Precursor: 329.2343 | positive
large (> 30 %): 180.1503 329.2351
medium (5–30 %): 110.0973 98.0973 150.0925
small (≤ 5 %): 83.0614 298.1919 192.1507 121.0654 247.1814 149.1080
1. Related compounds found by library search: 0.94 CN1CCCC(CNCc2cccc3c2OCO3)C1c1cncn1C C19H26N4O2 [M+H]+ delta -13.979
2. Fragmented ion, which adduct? [M+H]+
3. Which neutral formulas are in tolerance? C11H30ClFN8 (+1.3 ppm), C19H28N4O (+2.2 ppm), C9H29FN10S (-3.4 ppm), C16H32N4OS (-8.1 ppm); 13 CHNOPSFCl formulas within 10 ppm
4. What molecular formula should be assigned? C19H28N4O
5. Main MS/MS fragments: 180.1503 C10H18N3+; 150.0925 C9H12NO+; 110.0973 C7H12N+; 98.0973 C6H12N+; 83.0614 C4H7N2+
6. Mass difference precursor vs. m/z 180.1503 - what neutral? C9H11NO
7. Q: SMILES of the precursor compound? COc1cccc(CNCC2CCCN(C)C2c2cncn2C)c1
8. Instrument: Bruker timsTOF Pro 2
9. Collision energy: 20 eV
10. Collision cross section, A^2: 175.6
